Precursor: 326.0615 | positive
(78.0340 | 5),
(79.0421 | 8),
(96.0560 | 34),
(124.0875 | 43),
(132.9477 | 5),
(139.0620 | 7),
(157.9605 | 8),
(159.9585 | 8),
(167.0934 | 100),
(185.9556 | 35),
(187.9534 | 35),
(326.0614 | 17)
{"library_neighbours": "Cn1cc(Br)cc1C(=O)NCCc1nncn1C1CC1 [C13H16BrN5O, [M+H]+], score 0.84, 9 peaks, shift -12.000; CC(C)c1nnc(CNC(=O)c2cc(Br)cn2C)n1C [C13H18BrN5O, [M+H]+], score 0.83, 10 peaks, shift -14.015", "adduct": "[M+H]+", "formula": "C12H16BrN5O", "fragments": "185.9556 C6H5BrNO+, 167.0934 C7H11N4O+, 124.0875 C6H10N3+", "name": "4-bromo-N-[2-(4-ethyl-4H-1,2,4-triazol-3-yl)ethyl]-1-methyl-1H-pyrrole-2-carboxamide", "smiles": "CCn1cnnc1CCNC(=O)c1cc(Br)cn1C", "instrument": "Bruker timsTOF Pro 2", "collision_energy": "20/40/60 eV combined", "ccs": "169.6"}
